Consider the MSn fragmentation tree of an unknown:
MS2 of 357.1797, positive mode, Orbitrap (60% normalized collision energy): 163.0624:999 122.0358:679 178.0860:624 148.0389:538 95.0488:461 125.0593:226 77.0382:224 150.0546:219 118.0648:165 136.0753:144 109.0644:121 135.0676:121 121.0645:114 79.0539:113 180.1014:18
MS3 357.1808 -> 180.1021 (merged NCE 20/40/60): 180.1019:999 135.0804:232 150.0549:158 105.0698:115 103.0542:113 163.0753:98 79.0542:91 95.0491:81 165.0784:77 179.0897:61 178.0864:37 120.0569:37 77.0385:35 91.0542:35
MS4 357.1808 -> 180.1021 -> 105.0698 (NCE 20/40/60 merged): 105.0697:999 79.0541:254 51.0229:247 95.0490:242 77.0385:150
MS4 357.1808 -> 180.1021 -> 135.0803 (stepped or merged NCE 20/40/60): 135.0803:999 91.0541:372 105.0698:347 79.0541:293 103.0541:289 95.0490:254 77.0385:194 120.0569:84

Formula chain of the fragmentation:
C20H25N2O4+ -(C10H11NO2)-> C10H14NO2+ -(CH3NO)-> C9H11O+
1. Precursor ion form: [M+H]+
2. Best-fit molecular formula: C20H24N2O4
3. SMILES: COc1ccc(C(C)=NN=C(C)c2ccc(OC)cc2OC)c(OC)c1
